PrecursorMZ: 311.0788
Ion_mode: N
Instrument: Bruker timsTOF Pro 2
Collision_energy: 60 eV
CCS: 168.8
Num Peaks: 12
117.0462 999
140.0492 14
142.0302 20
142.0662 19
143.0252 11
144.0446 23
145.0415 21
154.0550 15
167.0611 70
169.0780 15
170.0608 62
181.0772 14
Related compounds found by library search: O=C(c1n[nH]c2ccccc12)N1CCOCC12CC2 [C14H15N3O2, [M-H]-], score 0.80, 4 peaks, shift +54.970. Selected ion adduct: [M-H]-. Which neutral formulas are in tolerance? C15H12N4O4 (+0.7 ppm), C12H21FO4S2 (-1.5 ppm), C18H11F3N2 (-4.3 ppm), C10H18FN2O6P (-8.2 ppm); 54 CHNOPSFCl formulas within 10 ppm. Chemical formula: C15H12N4O4. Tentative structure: Cc1nn2c(nc1=O)-c1ccccc1N1C(=O)CCC12C(=O)O.
